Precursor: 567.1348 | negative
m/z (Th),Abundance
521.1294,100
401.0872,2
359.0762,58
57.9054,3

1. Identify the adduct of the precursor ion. [M+HCOO]-
2. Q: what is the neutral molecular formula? C24H26O13
3. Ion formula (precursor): C25H27O15-
4. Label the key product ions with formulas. 521.1294 C24H25O13-, 359.0762 C18H15O8-
5. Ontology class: Phenylpropanoids and polyketides / Isoflavonoids
6. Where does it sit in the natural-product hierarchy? Shikimates and Phenylpropanoids; Isoflavonoids; Isoflavones
7. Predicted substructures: phenol, alcohol, methoxy, glycoside, benzene ring
8. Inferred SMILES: COc1cc(-c2coc3cc(OC4OC(CO)C(O)C(O)C4O)c(OC)c(O)c3c2=O)cc(O)c1OC
9. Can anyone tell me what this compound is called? Iridin
10. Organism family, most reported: Iridaceae
11. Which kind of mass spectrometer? Orbitrap ID-X
12. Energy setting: NCE 15
